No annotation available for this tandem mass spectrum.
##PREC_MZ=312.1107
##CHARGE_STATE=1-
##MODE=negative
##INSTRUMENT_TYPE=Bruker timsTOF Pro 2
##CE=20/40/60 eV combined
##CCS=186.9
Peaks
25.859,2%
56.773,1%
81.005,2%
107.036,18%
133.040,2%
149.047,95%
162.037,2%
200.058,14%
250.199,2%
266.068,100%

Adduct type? [M-H]-
State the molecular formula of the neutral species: C15H15N5O3
What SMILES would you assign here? CCOC(=O)Nc1cccc(Oc2cc(C)nc3ncnn23)c1
